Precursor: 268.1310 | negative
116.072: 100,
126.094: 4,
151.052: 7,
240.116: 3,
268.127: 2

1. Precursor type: [M-H]-
2. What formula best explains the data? C12H19N3O4
3. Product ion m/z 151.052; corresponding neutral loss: C5H11NO2
4. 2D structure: CCCC(NCCC(=O)Nc1cc(C)on1)C(=O)O
5. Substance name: 2-({2-[(5-methyl-1,2-oxazol-3-yl)carbamoyl]ethyl}amino)pentanoic acid
6. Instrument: Bruker timsTOF Pro 2
7. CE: 20 eV
8. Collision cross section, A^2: 171.8
